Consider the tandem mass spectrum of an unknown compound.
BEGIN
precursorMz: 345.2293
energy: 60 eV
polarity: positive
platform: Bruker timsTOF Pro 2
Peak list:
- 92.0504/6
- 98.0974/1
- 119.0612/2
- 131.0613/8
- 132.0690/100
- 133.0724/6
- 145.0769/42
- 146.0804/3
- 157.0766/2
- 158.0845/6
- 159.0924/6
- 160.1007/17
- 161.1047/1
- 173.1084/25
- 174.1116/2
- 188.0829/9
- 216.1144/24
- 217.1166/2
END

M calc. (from [M+H]+): 345.2293 - 1.0073 = 344.2220 Da
Entry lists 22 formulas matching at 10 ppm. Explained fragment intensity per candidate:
C19H28N4O2 +2.3 ppm, 99%
C24H28N2 -9.4 ppm, 82%
C17H27F3N4 +9.4 ppm, 57%
Only C19H28N4O2 explains m/z 216.1144, assigning it to C12H14N3O+; C24H28N2 does not.
Chosen: C19H28N4O2. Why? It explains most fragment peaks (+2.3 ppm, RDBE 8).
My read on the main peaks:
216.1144 C12H14N3O+, loss of C7H15NO
188.0829 C10H10N3O+, loss of C9H19NO
173.1084 C11H13N2+, loss of C8H16N2O2
160.1007 C10H12N2+, loss of C9H17N2O2
159.0924 C10H11N2+, loss of C9H18N2O2
158.0845 C10H10N2+, loss of C9H19N2O2
145.0769 C9H9N2+, loss of C10H20N2O2
132.0690 C8H8N2+, loss of C11H21N2O2
131.0613 C8H7N2+, loss of C11H22N2O2
Assign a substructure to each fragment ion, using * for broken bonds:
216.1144 *C(=O)NCCc1nc2ccccc2n1CC
188.0829 *C(=O)NCCc1nc2ccccc2n1*
173.1084 *CCc1nc2ccccc2n1CC
160.1007 *Cc1nc2ccccc2n1CC
The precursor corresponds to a C19H28N4O2 species with structure C1C(OC)C(C)CCN1C(=O)NCCc1nc2ccccc2n1CC.
